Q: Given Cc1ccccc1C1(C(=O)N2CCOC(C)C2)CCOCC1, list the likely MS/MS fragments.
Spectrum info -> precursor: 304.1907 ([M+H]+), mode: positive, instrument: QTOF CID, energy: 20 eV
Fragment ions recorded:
# Abundant
175.1124, 304.1911
# Less abundant
131.0860, 145.1012, 157.1016
# Low abundance
102.0921, 105.0704, 286.1795
